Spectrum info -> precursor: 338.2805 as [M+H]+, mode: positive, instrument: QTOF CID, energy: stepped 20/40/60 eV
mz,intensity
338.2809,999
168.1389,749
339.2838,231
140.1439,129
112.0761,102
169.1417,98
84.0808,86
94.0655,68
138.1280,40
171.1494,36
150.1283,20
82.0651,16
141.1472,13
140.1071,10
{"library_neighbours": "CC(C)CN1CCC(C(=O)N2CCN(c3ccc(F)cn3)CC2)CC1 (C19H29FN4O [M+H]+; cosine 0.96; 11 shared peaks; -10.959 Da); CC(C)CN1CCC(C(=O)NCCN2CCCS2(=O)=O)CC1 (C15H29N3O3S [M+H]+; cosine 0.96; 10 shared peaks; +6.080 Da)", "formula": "C19H35N3O2", "fragments": "171.1494 C9H19N2O+, 168.1389 C10H18NO+, 140.1439 C9H18N+, 138.1280 C9H16N+, 112.0761 C6H10NO+, 94.0655 C6H8N+, 84.0808 C5H10N+", "diagnostic_ions": "84.0808 = tetrahydropyridinium (piperidine type)", "name": "2-{4-[1-(2-methylpropyl)piperidine-4-carbonyl]piperazin-1-yl}cyclopentan-1-ol", "smiles": "C1CCC(O)C1N1CCN(C(=O)C2CCN(CC(C)C)CC2)CC1"}
